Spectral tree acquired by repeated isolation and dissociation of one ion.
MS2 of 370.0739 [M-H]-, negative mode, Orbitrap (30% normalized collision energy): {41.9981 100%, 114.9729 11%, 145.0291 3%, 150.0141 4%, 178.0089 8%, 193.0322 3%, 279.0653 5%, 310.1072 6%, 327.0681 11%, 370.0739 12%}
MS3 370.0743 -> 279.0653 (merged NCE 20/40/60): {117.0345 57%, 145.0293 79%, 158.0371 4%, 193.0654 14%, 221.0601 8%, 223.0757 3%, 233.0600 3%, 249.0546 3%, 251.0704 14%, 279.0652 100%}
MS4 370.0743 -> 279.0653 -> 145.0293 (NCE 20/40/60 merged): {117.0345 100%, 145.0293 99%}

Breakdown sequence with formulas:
C19H16NO5S- -(C2H5NOS)-> C17H11O4- -(C8H6O2)-> C9H5O2-
1. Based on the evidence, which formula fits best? C19H17NO5S
2. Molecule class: Carbonyl compounds
3. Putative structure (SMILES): COc1cccc(C(=O)COc2ccc(CC3SC(=O)NC3=O)cc2)c1
